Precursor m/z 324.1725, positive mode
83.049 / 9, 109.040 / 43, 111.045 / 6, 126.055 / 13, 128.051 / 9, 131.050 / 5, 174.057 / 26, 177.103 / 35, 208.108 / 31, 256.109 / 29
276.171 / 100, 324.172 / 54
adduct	[M+H]+
candidate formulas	C16H22FN3O3 (+2.2 ppm), C16H22F5N (-6.2 ppm), C9H19F2N9O2 (+7.0 ppm), C11H20F3N7O (-9.0 ppm), C13H23F6NO (-9.8 ppm); 29 CHNOPSFCl formulas within 10 ppm
formula	C16H22FN3O3
fragments	276.171 C15H22N3O2+, 256.109 C11H15FN3O3+, 208.108 C10H14N3O2+, 177.103 C10H13N2O+, 109.040 C5H5N2O+
smiles	Cn1nc(C2CCCC2)cc1C(=O)N1CCC(C(F)C(=O)O)C1
instrument	Bruker timsTOF Pro 2
collision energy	40 eV
ccs	176.8
